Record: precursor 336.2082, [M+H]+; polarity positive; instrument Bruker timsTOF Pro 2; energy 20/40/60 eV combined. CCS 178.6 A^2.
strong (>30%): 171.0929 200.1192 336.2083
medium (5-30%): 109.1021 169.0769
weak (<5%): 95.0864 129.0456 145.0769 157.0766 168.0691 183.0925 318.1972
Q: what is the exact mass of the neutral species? 335.1998. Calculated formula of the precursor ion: C21H26N3O+. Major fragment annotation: 318.1972 C21H24N3+, 200.1192 C12H14N3+, 171.0929 C11H11N2+, 169.0769 C11H9N2+, 109.1021 C8H13+, 95.0864 C7H11+. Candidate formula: C21H25N3O. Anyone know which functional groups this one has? amide, pyridine, pyrrolidine. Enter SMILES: O=C(CC1CC2CCC1C2)N1CCC(c2ccc3cccnc3n2)C1.
